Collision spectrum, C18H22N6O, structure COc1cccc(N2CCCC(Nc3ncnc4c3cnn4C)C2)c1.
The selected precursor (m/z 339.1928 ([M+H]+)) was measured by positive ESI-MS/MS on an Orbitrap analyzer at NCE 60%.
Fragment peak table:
TALL at m/z 134.0598 [C8H8NO+],162.0912 [C10H12NO+],174.0773 [C8H8N5+],175.0990,188.1071 [C12H14NO+],190.1225 [C12H16NO+],216.1244 [C11H14N5+].
MEDIUM at m/z 125.0594,136.0755 [C8H10NO+],147.1040 [C10H13N+],160.0754 [C10H10NO+],188.0922 [C9H10N5+].
